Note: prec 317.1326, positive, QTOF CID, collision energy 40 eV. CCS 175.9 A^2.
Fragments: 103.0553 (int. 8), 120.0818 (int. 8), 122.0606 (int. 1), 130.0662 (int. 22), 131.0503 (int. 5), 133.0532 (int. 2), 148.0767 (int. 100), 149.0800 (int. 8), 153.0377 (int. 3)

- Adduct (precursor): [M+H]+
- Identify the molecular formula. C17H20N2O2S
- Resolved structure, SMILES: O=C(CCCc1cccs1)NC1CCCc2[nH]c(=O)ccc21
